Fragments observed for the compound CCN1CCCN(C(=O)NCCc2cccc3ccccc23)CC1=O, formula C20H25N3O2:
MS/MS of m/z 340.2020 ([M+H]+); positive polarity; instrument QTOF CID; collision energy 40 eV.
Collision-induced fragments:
[67.0541, 0.05] (C5H7+); [70.0653, 0.05] (C4H8N+); [72.0809, 1.00] (C4H10N+); [77.0384, 0.09] (C6H5+); [84.0813, 0.09] (C5H10N+); [85.0392, 0.03] (C3H5N2O+); [115.1236, 0.58] (C6H15N2+); [141.1023, 0.19] (C7H13N2O+); [143.1183, 0.36] (C7H15N2O+); [153.0697, 0.03] (C12H9+);
[155.0858, 0.27] (C12H11+)
CCS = 173.3
